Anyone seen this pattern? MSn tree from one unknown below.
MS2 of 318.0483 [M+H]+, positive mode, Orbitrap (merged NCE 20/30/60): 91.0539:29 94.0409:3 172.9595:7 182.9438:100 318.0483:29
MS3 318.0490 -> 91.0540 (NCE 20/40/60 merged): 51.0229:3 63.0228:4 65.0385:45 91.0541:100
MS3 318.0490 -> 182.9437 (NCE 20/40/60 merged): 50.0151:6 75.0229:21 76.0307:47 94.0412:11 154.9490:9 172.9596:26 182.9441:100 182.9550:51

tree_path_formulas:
C16H17BrNO+ -(C9H10BrNO)-> C7H7+
C16H17BrNO+ -(C9H13N)-> C7H4BrO+
formula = C16H16BrNO
smiles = O=C(NCCCc1ccccc1)c1ccc(Br)cc1
